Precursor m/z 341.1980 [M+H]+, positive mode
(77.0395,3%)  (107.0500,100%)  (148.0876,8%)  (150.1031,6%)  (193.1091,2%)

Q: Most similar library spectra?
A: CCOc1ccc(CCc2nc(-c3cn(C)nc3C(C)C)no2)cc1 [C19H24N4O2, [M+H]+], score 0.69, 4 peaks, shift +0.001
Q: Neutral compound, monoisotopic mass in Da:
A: 340.1899
Q: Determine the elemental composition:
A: C19H24N4O2
Q: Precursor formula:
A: C19H25N4O2+
Q: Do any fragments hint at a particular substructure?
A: 107.0500 = hydroxybenzyl, 77.0395 = phenyl
Q: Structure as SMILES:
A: CC(C)Oc1ccc(CNC(=O)c2ccnc(N3CCCC3)n2)cc1
Q: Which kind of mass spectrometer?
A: Bruker timsTOF Pro 2
Q: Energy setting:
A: 40 eV
Q: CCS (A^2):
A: 197.7
